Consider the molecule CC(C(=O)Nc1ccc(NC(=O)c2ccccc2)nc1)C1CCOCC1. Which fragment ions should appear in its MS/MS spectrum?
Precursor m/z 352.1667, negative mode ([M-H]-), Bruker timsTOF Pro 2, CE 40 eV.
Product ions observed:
(352.1676 649)|(274.1196 165)|(266.0929 71)|(238.0616 116)|(212.0829 1000)|(211.0738 87)|(145.0402 34)|(134.0365 208)|(107.0491 87)
CCS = 197.7
